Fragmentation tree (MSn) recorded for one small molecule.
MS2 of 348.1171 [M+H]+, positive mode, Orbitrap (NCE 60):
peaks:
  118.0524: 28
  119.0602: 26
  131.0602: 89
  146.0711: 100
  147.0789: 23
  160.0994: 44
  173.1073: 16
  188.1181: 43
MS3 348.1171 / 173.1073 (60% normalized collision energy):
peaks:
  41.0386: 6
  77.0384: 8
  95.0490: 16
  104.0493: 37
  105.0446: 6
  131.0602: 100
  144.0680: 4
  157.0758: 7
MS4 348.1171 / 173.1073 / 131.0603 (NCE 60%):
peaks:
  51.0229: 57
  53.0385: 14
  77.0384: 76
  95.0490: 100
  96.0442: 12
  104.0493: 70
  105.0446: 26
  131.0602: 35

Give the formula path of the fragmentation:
C17H19FN3O2S+, minus C6H6FNO2S gives C11H13N2+, minus C3H6 gives C8H7N2+
1. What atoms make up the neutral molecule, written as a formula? C17H18FN3O2S
2. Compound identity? 4-FLUORO-N-[(1-PROPYL-1H-1,3-BENZODIAZOL-5-YL)METHYL]BENZENE-1-SULFONAMIDE
3. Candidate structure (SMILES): CCCn1cnc2cc(CNS(=O)(=O)c3ccc(F)cc3)ccc21
